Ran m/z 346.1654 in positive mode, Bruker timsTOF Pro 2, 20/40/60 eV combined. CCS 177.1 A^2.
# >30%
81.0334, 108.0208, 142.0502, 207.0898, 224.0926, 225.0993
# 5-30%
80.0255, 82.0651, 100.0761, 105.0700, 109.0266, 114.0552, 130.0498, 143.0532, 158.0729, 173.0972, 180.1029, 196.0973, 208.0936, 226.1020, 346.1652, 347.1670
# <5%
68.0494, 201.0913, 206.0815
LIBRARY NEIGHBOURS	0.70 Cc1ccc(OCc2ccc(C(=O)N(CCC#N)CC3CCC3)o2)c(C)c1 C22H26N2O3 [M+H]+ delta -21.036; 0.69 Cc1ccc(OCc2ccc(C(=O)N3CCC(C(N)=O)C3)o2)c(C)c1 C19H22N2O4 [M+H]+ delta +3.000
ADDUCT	[M+H]+
FORMULA	C19H23NO5
PRECURSOR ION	C19H24NO5+
SMILES	Cc1ccc(OCc2ccc(C(=O)N3CC(O)CC3CO)o2)c(C)c1
